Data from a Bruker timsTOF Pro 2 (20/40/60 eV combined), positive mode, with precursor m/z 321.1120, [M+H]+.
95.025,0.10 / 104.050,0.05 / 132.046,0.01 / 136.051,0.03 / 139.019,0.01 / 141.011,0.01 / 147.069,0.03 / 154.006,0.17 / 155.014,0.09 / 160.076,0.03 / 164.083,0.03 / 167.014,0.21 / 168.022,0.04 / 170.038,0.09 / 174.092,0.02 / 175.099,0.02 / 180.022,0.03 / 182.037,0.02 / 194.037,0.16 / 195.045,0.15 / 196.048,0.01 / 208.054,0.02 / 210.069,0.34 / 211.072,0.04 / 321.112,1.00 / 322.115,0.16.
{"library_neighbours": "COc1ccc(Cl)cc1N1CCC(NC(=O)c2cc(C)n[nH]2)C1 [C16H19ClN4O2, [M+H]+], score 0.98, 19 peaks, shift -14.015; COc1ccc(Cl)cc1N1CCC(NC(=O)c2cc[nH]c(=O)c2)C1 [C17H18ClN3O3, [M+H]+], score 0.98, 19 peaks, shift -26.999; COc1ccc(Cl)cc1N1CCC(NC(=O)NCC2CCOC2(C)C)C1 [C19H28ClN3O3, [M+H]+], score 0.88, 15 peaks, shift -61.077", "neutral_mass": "320.1040", "candidate_formulas": "C15H17ClN4O2 (+2.2 ppm), C13H16N6O2S (-2.6 ppm), C11H15F3N6S (+5.1 ppm), C10H17ClF4N4O (+6.3 ppm); 70 CHNOPSFCl formulas within 10 ppm", "formula": "C15H17ClN4O2", "groups": "amide, methoxy, aniline nitrogen, benzene ring, pyrrolidine, pyrazole, aryl chloride", "smiles": "COc1ccc(Cl)cc1N1CCC(NC(=O)c2cc[nH]n2)C1", "name": "N-[1-(5-chloro-2-methoxyphenyl)pyrrolidin-3-yl]-1H-pyrazole-3-carboxamide"}
